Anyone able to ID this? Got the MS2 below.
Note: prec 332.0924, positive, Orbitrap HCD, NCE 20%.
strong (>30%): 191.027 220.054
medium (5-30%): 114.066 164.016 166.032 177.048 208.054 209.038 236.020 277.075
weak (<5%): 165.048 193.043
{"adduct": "[M+H]+", "neutral_mass": "331.0851", "precursor_ion": "C13H14N7O2S+", "formula": "C13H13N7O2S", "rdbe": "11", "smiles": "Cc1noc(CNC(=O)c2c(-n3cnnn3)sc3c2CCC3)n1"}
